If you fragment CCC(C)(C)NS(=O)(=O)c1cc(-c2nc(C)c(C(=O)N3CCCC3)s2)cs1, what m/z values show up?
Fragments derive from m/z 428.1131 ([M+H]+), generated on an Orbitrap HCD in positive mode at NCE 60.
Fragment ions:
**weak** 70.0648
**medium** 55.0540; 70.9947; 72.0805; 98.0597; 188.9786; 207.9888; 217.9400; 358.0350
**strong** 205.9398; 258.9665; 286.9617
